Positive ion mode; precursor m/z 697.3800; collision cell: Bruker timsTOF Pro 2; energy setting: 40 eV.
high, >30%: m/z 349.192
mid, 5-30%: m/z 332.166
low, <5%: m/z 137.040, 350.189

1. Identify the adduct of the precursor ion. [2M+H]+
2. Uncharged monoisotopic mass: 348.1849
3. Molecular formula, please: C19H25FN2O3
4. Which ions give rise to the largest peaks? 349.192 C19H26FN2O3+, 332.166 C19H23FNO3+
5. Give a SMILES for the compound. Cc1cc(F)cc(C(=O)N2CCC(CC3OCCC3C(N)=O)CC2)c1
